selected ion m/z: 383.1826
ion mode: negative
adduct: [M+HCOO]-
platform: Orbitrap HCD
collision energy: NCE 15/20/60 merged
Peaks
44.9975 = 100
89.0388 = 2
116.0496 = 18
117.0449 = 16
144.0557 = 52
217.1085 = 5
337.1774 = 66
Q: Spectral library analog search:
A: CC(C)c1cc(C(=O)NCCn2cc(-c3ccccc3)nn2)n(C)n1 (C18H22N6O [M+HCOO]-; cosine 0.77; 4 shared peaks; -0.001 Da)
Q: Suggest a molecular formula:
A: C18H22N6O
Q: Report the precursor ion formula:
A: C19H23N6O3-
Q: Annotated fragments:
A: 337.1774 C18H21N6O-, 217.1085 C11H13N4O-, 144.0557 C8H6N3-, 117.0449 C7H5N2-
Q: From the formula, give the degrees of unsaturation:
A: 11
Q: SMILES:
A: CC(C)n1ncc(C(=O)NCCn2cc(-c3ccccc3)nn2)c1C
